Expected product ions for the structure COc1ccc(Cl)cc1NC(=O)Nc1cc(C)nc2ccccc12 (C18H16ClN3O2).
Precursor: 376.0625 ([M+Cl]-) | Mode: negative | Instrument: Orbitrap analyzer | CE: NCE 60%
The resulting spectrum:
mz,intensity
140.9987,60
157.0771,100
